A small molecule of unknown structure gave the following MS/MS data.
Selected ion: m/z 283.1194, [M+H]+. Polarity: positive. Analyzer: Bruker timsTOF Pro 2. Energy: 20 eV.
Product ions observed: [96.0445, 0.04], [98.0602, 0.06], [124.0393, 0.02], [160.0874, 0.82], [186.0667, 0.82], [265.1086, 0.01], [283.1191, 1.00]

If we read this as [M+H]+, the neutral should be 283.1194 - 1.0073 = 282.1121 Da.
Taking C15H14N4O2 from the 26 candidates at 10 ppm (+1.6 ppm error, RDBE 11).
Identify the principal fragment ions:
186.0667 C10H8N3O+, loss of C5H7NO
160.0874 C9H10N3+, loss of C6H5NO2
98.0602 C5H8NO+, loss of C10H7N3O
96.0445 C5H6NO+, loss of C10H9N3O
Putative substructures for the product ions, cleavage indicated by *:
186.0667 *C(=O)Nc1ccnn1-c1ccccc1
160.0874 *Nc1ccnn1-c1ccccc1
98.0602 *Cc1cc(C)on1
96.0445 *Cc1cc(C)on1
With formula C15H14N4O2, the structure that explains the spectrum is Cc1cc(CC(=O)Nc2ccnn2-c2ccccc2)no1.
